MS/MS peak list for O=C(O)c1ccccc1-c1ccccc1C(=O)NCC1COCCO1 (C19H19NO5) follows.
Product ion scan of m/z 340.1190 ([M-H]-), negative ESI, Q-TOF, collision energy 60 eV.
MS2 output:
strong (>30%): 153.071 [C12H9-]
medium (5-30%): 207.083 [C15H11O-] 179.052 [C13H7O-]
weak (<5%): 181.067 [C13H9O-]
